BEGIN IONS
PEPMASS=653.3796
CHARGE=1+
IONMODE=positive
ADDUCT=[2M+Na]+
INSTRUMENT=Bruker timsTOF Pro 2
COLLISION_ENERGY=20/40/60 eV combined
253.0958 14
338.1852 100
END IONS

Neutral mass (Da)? 315.1947. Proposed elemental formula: C18H25N3O2. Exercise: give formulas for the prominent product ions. 253.0958 C13H14N2NaO2+. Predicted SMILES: CN(C(=O)NC(CN1CCCC1=O)c1ccccc1)C1CCC1.
